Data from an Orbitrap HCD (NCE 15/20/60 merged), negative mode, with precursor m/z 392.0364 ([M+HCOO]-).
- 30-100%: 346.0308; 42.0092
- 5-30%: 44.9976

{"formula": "C14H14BrN5O", "groups": "benzene ring, furan, aryl bromide", "smiles": "Cc1cc(-c2ccc(CNc3nnnn3C)o2)ccc1Br"}
